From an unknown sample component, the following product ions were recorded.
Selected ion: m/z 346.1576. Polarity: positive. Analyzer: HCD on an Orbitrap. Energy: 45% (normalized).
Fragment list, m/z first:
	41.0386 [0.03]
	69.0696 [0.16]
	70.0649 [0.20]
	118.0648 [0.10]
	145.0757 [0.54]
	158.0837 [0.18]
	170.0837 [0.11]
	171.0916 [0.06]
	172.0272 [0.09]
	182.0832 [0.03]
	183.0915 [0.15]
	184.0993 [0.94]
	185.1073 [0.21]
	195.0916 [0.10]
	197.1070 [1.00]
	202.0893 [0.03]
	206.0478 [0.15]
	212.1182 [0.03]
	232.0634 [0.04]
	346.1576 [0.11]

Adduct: [M+H]+
Neutral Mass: 345.1511
Formula: C18H23N3O2S
Smiles: O=S(=O)(CCC1CC1)N1CCCC1c1ncc(-c2ccccc2)[nH]1
